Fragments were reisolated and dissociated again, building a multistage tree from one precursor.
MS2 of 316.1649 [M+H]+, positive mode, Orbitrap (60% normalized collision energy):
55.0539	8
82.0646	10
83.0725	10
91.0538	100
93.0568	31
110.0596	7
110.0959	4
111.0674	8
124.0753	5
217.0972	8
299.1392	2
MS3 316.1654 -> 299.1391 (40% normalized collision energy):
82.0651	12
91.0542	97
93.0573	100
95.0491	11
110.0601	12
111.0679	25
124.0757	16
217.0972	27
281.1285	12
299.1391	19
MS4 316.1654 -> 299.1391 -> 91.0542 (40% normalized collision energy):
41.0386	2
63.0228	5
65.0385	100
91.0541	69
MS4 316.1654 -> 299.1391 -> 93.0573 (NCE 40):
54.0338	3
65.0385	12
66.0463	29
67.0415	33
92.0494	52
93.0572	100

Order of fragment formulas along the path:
C17H22N3O3+ -(H3N)-> C17H19N2O3+ -(C10H12N2O3)-> C7H7+
C17H22N3O3+ -(H3N)-> C17H19N2O3+ -(C11H12NO3)-> C6H7N+
formula: C17H21N3O3
smiles: NC(=O)C1CCN(C2CC(=O)N(Cc3ccccc3)C2=O)CC1
name: 1-(1-benzyl-2,5-dioxopyrrolidin-3-yl)piperidine-4-carboxamide
